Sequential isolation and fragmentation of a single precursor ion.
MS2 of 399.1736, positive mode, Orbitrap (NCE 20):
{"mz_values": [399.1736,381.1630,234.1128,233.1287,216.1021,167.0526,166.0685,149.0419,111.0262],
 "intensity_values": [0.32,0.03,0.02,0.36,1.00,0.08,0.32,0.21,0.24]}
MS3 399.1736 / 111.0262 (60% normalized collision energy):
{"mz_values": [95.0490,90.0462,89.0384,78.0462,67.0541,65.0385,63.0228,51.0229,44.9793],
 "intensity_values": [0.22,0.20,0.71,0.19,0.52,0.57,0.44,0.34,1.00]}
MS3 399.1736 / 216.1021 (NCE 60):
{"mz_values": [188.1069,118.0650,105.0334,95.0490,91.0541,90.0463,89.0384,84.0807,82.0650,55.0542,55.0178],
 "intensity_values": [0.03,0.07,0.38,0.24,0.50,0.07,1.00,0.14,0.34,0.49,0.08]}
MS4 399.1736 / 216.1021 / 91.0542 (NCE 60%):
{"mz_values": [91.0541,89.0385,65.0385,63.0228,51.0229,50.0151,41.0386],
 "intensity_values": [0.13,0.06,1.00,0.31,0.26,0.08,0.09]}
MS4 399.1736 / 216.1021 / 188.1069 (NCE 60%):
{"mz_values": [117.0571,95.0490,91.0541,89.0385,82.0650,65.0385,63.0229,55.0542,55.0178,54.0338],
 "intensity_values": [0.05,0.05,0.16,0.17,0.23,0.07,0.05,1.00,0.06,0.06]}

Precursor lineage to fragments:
C22H27N2O3S+, minus C16H20N2O3 gives C6H7S+
C22H27N2O3S+, minus C9H13NOS gives C13H14NO2+, minus C6H7NO2 gives C7H7+
C22H27N2O3S+, minus C9H13NOS gives C13H14NO2+, minus CO gives C12H14NO+
Question: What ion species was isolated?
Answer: [M+H]+
Question: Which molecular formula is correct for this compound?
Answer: C22H26N2O3S
Question: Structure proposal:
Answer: C(=O)(NCC1(C)OCCc2sccc21)c1ccc(CN2CCCCC2=O)cc1
